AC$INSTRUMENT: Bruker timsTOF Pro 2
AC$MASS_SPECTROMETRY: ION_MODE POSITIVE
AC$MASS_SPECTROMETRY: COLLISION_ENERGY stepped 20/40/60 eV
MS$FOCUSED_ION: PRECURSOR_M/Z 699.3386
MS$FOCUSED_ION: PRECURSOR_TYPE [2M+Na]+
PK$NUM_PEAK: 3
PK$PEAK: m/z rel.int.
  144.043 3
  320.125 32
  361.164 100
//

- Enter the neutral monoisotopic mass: 338.1743
- Composition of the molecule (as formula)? C19H22N4O2
- Main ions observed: 361.164 C19H22N4NaO2+
- Name: N-{[2-(prop-2-en-1-yloxy)phenyl]methyl}-2-(pyrrolidin-1-yl)pyrimidine-4-carboxamide
- Annotation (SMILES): C(C=C)Oc1ccccc1CNC(=O)c1ccnc(N2CCCC2)n1
